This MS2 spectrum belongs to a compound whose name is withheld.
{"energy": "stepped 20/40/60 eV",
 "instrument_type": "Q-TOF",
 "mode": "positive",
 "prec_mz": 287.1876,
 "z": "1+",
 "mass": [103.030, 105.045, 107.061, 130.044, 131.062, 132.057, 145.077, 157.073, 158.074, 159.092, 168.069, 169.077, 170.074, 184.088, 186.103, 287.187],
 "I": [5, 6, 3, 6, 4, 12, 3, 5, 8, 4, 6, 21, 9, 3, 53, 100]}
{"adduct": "[M+H]+", "neutral_mass": "286.1794", "precursor_ion": "C16H23N4O+", "fragments": "186.103 C11H12N3+, 169.077 C11H9N2+, 132.057 C7H6N3+", "formula": "C16H22N4O", "rdbe": "8", "groups": "tertiary amine, aniline nitrogen, nitrile, pyridine, piperidine, morpholine", "smiles": "CC1CN(C2CCN(c3cccnc3C#N)CC2)CCO1"}
